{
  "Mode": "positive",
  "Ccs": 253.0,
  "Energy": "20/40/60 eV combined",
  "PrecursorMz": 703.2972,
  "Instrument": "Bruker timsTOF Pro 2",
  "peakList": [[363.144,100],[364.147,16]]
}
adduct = [2M+Na]+
neutral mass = 340.1535
formula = C18H20N4O3
fragments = 363.144 C18H20N4NaO3+
